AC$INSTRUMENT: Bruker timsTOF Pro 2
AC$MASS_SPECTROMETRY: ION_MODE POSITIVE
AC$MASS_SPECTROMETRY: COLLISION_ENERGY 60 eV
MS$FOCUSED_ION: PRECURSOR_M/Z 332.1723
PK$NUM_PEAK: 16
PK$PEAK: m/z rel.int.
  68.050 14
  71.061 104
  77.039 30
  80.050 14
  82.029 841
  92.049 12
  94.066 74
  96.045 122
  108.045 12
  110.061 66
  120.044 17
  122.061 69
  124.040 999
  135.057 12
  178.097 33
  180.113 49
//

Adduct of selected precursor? [M+H]+. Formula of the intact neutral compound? C16H21N5O3. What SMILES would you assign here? Cc1nc(C(=O)N2CCC(c3cc(O)nc(N(C)C)n3)C2)c(C)o1.
